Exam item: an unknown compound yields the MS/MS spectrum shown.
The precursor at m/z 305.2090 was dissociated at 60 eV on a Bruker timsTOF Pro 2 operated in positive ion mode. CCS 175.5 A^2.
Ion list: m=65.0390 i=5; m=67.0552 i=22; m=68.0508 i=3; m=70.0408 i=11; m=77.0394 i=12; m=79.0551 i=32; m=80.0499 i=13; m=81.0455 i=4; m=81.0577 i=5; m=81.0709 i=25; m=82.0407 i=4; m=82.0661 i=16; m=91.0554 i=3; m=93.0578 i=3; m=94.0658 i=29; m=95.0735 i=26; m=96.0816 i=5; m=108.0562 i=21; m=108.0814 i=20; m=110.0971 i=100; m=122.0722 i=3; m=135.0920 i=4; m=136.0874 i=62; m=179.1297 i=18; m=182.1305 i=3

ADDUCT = [M+H]+
FORMULA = C15H24N6O
SMILES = CC(C)(C)c1nc(CN2CCCC(Cn3cncn3)C2)no1
